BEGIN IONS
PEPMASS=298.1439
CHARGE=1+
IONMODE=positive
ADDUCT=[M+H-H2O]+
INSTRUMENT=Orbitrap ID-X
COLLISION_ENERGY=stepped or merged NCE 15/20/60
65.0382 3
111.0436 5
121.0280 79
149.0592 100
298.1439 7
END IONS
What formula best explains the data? C18H21NO4. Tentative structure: CCOc1ccc(C(=O)NCC(O)(c2ccco2)C2CC2)cc1.
